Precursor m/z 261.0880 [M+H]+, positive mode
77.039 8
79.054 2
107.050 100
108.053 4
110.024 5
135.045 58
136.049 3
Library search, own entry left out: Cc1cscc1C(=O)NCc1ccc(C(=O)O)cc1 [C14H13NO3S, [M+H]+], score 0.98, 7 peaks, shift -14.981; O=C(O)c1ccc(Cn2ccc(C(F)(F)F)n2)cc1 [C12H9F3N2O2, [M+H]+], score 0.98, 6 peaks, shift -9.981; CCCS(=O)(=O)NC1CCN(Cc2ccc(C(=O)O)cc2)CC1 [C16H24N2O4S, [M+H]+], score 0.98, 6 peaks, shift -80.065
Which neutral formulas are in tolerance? C8H15F3N2O2S (+0.3 ppm), C9H19F2O2PS (-1.6 ppm), C13H12N2O4 (+3.9 ppm), C7H14F2N2O6 (-4.9 ppm), C9H18ClFO5 (-7.5 ppm); 28 CHNOPSFCl formulas within 10 ppm
Predicted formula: C13H12N2O4
MS2 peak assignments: 135.045 C8H7O2+, 107.050 C7H7O+, 77.039 C6H5+
Suggested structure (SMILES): Cc1ocnc1C(=O)NCc1ccc(C(=O)O)cc1
MS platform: Bruker timsTOF Pro 2
Energy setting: 40 eV
CCS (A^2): 159.5
